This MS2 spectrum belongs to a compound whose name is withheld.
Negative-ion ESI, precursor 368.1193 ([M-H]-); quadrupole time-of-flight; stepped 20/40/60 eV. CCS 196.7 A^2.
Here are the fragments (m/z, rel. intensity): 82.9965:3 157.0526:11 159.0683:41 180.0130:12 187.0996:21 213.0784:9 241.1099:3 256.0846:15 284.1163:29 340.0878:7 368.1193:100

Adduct [M-H]- -> M = 368.1193 + 1.0073 = 369.1266 Da
Formula: C18H19N5O2S, +1.7 ppm, RDBE 12 (one of 93 candidates at 10 ppm).
Here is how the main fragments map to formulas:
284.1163 C14H14N5O2-, loss of C4H4S
256.0846 C12H10N5O2-, loss of C6H8S
187.0996 C10H11N4-, loss of C8H7NO2S
180.0130 C8H6NO2S-, loss of C10H12N4
159.0683 C8H7N4-, loss of C10H11NO2S
Spectrum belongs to N-{3-cyclobutyl-[1,2,4]triazolo[4,3-a]pyridin-6-yl}-2-[(thiophen-2-yl)formamido]propanamide (C18H19N5O2S); structure given as CC(NC(=O)c1cccs1)C(=O)Nc1ccc2nnc(C3CCC3)n2c1.
